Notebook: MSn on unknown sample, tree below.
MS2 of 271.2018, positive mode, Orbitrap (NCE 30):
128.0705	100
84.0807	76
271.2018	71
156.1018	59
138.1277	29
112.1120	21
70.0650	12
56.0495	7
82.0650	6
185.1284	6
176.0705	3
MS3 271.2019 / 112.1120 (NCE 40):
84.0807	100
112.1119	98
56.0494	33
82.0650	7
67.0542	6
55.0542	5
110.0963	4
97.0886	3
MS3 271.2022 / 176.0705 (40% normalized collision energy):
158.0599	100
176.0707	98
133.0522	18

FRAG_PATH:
C14H27N2O3+, minus C7H13NO3 gives C7H14N+
ADDUCT: [M+H]+
FORMULA: C14H26N2O3
SMILES: CCOC(=O)N1CCC(NCC2CCCC2O)CC1
